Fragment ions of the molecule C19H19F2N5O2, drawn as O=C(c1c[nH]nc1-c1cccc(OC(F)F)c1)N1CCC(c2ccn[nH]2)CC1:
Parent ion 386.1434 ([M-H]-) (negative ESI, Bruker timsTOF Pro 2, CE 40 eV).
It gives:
148.0875 12
150.1040 95
185.0363 45
209.0535 17
336.1455 100
346.1307 16
366.1324 6
386.1422 43
CCS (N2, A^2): 200.1
